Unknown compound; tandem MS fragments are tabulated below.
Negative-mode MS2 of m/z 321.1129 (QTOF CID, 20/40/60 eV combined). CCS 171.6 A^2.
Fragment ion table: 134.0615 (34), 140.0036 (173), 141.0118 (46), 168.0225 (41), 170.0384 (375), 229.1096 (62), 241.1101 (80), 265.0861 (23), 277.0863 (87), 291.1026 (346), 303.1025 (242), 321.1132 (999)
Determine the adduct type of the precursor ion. [M-H]-
exact_mass_neutral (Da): 322.1197
Precursor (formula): C15H18ClN4O2-
Give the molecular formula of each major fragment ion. 303.1025 C15H16ClN4O-, 291.1026 C14H16ClN4O-, 277.0863 C13H14ClN4O-, 241.1101 C13H13N4O-, 229.1096 C12H13N4O-, 170.0384 C8H9ClNO-, 168.0225 C8H7ClNO-, 141.0118 C7H6ClO-
What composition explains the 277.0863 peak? C13H14ClN4O-
Loss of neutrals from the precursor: H2O (water) to 303.1025, CH2O (formaldehyde) to 291.1026
Which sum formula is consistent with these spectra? C15H19ClN4O2
Compute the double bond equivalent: 8
Can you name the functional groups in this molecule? phenol, tertiary amine, benzene ring, aryl chloride
Enter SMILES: CN(Cc1cc(O)ccc1Cl)Cc1nnc2n1CCOCC2
